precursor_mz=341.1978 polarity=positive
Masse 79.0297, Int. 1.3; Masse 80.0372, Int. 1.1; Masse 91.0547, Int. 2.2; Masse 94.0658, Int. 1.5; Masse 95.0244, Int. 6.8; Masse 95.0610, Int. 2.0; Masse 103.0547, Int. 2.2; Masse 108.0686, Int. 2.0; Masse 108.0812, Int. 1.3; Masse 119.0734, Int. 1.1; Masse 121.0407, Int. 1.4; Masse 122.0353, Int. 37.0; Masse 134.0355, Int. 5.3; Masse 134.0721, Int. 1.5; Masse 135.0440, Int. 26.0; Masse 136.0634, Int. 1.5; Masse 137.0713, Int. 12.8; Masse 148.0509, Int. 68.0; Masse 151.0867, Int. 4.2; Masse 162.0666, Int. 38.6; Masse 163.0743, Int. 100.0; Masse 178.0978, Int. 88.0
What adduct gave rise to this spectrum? [M+H]+. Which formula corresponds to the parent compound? C19H24N4O2. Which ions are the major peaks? 178.0978 C9H12N3O+; 162.0666 C8H8N3O+; 148.0509 C7H6N3O+; 122.0353 C5H4N3O+; 95.0244 C4H3N2O+. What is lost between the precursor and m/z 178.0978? C10H13NO. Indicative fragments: 91.0547 = benzyl/tropylium. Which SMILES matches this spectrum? CC(C)(C)c1ncc(NC(=O)N2CCOC(c3ccccc3)C2)cn1. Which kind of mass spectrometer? Bruker timsTOF Pro 2. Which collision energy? 60 eV. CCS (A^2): 193.1.
